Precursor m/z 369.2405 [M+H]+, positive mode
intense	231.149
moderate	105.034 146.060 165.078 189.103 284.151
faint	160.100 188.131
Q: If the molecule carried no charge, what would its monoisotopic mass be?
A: 368.2325
Q: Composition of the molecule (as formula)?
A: C20H28N6O
Q: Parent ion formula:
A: C20H29N6O+
Q: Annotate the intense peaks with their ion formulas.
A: 284.151 C15H18N5O+; 231.149 C14H19N2O+; 189.103 C11H13N2O+; 188.131 C12H16N2+; 165.078 C7H9N4O+; 146.060 C9H8NO+; 105.034 C7H5O+
Q: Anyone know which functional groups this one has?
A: amide, tertiary amine, aniline nitrogen, benzene ring, piperazine
Q: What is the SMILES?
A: CC(C)N1CCN(c2ccc(C(=O)Nc3nnc(C4CC4)n3C)cc2)CC1
Q: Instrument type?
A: Bruker timsTOF Pro 2
Q: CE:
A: 40 eV
Q: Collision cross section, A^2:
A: 205.1
